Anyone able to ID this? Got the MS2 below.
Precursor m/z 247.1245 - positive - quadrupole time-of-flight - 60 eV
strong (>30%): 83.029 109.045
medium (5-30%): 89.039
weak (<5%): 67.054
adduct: [M+H]+
formula: C14H15FN2O
smiles: C(#N)C1(C(=O)NCc2ccccc2F)CCCC1
name: 1-cyano-N-[(2-fluorophenyl)methyl]cyclopentane-1-carboxamide
